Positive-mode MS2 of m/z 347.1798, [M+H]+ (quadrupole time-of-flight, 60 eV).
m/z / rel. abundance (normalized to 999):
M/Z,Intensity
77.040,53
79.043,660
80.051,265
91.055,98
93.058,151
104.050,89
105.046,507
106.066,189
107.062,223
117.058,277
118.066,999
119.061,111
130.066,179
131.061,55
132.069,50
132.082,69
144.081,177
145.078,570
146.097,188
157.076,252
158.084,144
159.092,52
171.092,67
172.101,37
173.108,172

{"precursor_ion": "C19H27N2O2S+", "formula": "C19H26N2O2S", "rdbe": "8", "smiles": "O=S(=O)(CC1CC2(CCC2)C1)N1CC2(CCC2)C1c1ccncc1"}
